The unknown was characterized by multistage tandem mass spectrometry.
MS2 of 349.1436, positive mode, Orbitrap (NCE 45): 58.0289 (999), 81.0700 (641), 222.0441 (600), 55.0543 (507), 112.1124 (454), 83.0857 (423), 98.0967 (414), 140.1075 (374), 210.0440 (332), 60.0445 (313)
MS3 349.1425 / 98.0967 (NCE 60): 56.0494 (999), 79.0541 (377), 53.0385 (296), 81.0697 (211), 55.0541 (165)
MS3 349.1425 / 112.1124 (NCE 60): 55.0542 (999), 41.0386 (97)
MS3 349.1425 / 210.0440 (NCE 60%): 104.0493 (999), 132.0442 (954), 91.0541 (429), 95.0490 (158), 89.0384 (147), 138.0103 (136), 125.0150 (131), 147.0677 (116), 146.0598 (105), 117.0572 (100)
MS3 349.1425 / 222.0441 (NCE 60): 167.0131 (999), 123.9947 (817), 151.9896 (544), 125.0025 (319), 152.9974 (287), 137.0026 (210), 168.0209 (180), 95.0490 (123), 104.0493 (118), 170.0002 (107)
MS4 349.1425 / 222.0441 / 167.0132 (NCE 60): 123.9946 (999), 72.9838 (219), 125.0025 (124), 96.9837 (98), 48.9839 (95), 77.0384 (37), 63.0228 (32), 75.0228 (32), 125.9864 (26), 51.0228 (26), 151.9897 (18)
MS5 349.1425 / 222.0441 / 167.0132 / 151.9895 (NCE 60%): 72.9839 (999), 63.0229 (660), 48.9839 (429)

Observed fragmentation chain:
C17H22ClN4O2+, minus C11H10ClN3O2 gives C6H12N+
C17H22ClN4O2+, minus C10H8ClN3O2 gives C7H14N+
C17H22ClN4O2+, minus C8H13NO gives C9H9ClN3O+
1. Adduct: [M+H]+
2. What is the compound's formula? C17H21ClN4O2
3. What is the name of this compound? 2-[4-(4-chloro-3-methoxyphenyl)-1H-1,2,3-triazol-1-yl]-N-cyclohexylacetamide
4. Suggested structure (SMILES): COc1cc(-c2cn(CC(=O)NC3CCCCC3)nn2)ccc1Cl
